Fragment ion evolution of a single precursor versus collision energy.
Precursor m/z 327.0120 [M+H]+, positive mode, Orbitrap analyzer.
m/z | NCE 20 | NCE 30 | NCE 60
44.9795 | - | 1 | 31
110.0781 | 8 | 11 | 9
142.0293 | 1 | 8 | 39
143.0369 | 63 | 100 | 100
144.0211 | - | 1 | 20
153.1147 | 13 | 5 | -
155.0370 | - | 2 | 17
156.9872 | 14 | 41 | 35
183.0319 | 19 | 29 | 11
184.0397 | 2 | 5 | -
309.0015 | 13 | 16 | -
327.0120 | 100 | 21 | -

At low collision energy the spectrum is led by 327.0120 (C14H13Cl2N2OS+); at high energy, 143.0369 (C6H8ClN2+) takes over.
FRAGMENTS: 309.0015 C14H11Cl2N2S+; 183.0319 C8H8ClN2O+; 156.9872 C7H6ClS+; 155.0370 C7H8ClN2+; 143.0369 C6H8ClN2+; 44.9795 CHS+
FORMULA: C14H12Cl2N2OS
SMILES: c1(NC(=O)CSc2ccc(Cl)cc2)ccc(Cl)c(C)n1
